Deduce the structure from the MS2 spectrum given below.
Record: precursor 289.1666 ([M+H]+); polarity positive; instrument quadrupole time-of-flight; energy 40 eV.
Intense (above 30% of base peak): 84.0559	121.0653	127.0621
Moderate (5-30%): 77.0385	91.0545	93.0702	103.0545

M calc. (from [M+H]+): 289.1666 - 1.0073 = 288.1593 Da
Even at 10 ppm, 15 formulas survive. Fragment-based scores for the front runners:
C12H21FN4O3 -1.5 ppm, 97%
C15H20N4O2 +2.4 ppm, 100%
C13H25N2O3P -3.3 ppm, 97%
C8H17FN10O +7.8 ppm, 100%
C12H24N4O2S -9.3 ppm, 97%
Rather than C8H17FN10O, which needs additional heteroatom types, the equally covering C15H20N4O2 is selected (+2.4 ppm, RDBE 8).
Key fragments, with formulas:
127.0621 C4H7N4O+, loss of C11H14O
121.0653 C8H9O+, loss of C7H12N4O
103.0545 C8H7+, loss of C7H14N4O2
93.0702 C7H9+, loss of C8H12N4O2
91.0545 C7H7+, loss of C8H14N4O2; benzyl/tropylium
84.0559 C3H6N3+, loss of C12H15NO2
77.0385 C6H5+, loss of C9H16N4O2; phenyl
Assign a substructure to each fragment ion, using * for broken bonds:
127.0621 *NC(=O)c1cnnn1C
103.0545 *c1ccc(C(*)C)cc1
84.0559 *c1cnnn1C
77.0385 *c1ccc(*)cc1
Answer: C15H20N4O2, CC(C)Oc1ccc(C(C)NC(=O)c2cnnn2C)cc1
